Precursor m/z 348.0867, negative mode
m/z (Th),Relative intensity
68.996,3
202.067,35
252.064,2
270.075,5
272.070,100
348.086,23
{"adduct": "[M-H]-", "neutral_mass": "349.0937", "formula": "C15H15F4NO4", "fragments": "272.070 C13H10F4NO-; 270.075 C13H11F3NO2-; 202.067 C12H9FNO-", "rdbe": "7", "smiles": "COCC1(C(=O)O)CCCN1C(=O)c1ccc(F)cc1C(F)(F)F", "name": "1-[4-fluoro-2-(trifluoromethyl)benzoyl]-2-(methoxymethyl)pyrrolidine-2-carboxylic acid", "instrument": "Bruker timsTOF Pro 2", "collision_energy": "20 eV", "ccs": "166.8"}
